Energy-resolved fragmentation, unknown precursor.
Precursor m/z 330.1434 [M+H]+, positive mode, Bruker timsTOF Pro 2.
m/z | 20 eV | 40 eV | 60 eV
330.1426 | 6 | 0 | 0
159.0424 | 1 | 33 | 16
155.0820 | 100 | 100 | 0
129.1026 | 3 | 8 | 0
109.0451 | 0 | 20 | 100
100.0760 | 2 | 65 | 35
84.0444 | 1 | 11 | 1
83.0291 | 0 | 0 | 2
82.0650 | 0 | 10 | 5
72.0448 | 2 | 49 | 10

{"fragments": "159.0424 C8H6F3+, 155.0820 C7H11N2O2+, 100.0760 C5H10NO+, 84.0444 C4H6NO+, 82.0650 C5H8N+, 72.0448 C3H6NO+", "formula": "C15H18F3N3O2", "name": "N3-ethyl-N1-(2,2,2-trifluoro-1-phenylethyl)azetidine-1,3-dicarboxamide", "smiles": "N1(C(=O)NC(c2ccccc2)C(F)(F)F)CC(C(=O)NCC)C1"}
